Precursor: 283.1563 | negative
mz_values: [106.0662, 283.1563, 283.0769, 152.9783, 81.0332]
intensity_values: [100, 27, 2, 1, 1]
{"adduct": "[M-H]-", "candidate_formulas": "C16H20N4O (-0.5 ppm), C8H24N6O3S (+1.8 ppm), C15H24O5 (+4.2 ppm), C13H21FN4O2 (-4.5 ppm); 10 CHNOPSFCl formulas within 5 ppm", "formula": "C16H20N4O", "fragments": "106.0662 C7H8N-", "groups": "amide, pyrazole", "smiles": "CC(C1CC1)n1cc(NC(=O)c2cc[nH]c2C2CC2)cn1", "instrument": "Orbitrap ID-X, MSn scans merged into one pseudo-MS2", "collision_energy": "merged NCE 20/30/40/60"}
